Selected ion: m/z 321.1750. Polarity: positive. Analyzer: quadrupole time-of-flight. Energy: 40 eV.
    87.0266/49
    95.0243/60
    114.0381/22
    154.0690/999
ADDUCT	[M+H]+
FORMULA	C16H24N4OS
SMILES	Cc1nc(C(C)(C)NC(=O)c2cnn(C(C)(C)C)c2)sc1C
NAME	1-tert-butyl-N-[2-(4,5-dimethyl-1,3-thiazol-2-yl)propan-2-yl]-1H-pyrazole-4-carboxamide
